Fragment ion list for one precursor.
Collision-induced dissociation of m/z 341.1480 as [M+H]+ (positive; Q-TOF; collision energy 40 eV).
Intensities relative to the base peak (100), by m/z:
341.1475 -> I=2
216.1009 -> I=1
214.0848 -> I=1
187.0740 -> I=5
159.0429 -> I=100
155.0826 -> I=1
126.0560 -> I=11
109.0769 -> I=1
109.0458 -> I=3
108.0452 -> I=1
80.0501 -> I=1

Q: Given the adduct [M+H]+, what is the neutral mass? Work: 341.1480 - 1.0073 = 340.1407 Da.
Formula: C17H19F3N2O2, +2.5 ppm, RDBE 8 (one of 61 candidates at 10 ppm).
Assign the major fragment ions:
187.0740 C10H10F3+, loss of C7H10N2O2
126.0560 C6H8NO2+, loss of C11H12F3N
Structure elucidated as CC(CN1CC(c2cc(CO)on2)C1)c1ccc(C(F)(F)F)cc1; its formula is C17H19F3N2O2.
